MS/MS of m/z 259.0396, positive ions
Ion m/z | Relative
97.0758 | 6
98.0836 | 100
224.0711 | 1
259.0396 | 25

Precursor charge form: [M+H]+. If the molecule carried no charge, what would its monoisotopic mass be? 258.0327. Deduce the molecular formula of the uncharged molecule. C11H12Cl2N2O. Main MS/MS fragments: 98.0836 C5H10N2+; 97.0758 C5H9N2+. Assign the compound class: Benzenoids > Benzene and substituted derivatives > Halobenzenes. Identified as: Lofexidine. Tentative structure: CC(Oc1c(Cl)cccc1Cl)C1=NCCN1. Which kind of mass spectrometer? Orbitrap ID-X. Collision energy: NCE 20%.
